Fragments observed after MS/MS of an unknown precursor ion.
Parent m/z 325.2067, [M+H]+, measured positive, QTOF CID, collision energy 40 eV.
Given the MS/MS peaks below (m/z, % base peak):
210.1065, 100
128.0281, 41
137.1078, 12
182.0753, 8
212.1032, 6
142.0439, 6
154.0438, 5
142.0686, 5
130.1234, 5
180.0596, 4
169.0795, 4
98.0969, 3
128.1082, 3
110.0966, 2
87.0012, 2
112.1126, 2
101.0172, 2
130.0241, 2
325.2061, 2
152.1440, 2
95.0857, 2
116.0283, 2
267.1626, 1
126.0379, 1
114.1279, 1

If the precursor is [M+H]+, then M = 325.2067 - 1.0073 = 324.1994 Da.
Of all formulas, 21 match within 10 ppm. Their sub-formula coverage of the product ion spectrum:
C11H23F3N8 -1.1 ppm, 10%
C16H28N4OS +3.2 ppm, 89%
C13H26F2N4O3 +6.6 ppm, 78%
C9H25FN10S +8.0 ppm, 81%
Fragment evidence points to C16H28N4OS; deviation +3.2 ppm, 5 rings plus double bonds.
Which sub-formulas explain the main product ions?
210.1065 C10H16N3S+, loss of C6H13NO
182.0753 C8H12N3S+, loss of C8H17NO
154.0438 C6H8N3S+, loss of C10H21NO
142.0439 C5H8N3S+, loss of C11H21NO
137.1078 C8H13N2+, loss of C8H16N2OS
130.1234 C7H16NO+, loss of C9H13N3S
128.0281 C4H6N3S+, loss of C12H23NO
Suggested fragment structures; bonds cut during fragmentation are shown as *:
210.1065 *CCC1CCN(c2nc(C)ns2)CC1
182.0753 *C1CCN(c2nc(C)ns2)CC1
130.1234 *CN1CC(C)OC(C)C1
Identified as 2,6-dimethyl-4-{2-[1-(3-methyl-1,2,4-thiadiazol-5-yl)piperidin-4-yl]ethyl}morpholine (C16H28N4OS); SMILES: Cc1nsc(N2CCC(CCN3CC(C)OC(C)C3)CC2)n1
